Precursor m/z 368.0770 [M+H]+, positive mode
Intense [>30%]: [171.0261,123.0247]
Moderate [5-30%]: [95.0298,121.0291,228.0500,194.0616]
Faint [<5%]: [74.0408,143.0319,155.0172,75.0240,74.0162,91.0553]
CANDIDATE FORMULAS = C17H15F2NO4S (+2.0 ppm), C19H17Cl2F2N (-2.4 ppm), C18H16F3NS2 (+5.7 ppm), C10H16ClFN7O3P (-7.5 ppm), C15H14F5NO2S (+8.7 ppm); 136 CHNOPSFCl formulas within 10 ppm
FORMULA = C17H15F2NO4S
FRAGMENTS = 194.0616 C10H9FNO2+
SMILES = O=S1(=O)CCN(C(=O)c2ccccc2OC(F)F)Cc2ccccc21
INSTRUMENT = Bruker timsTOF Pro 2
COLLISION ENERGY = 40 eV
CCS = 173.4
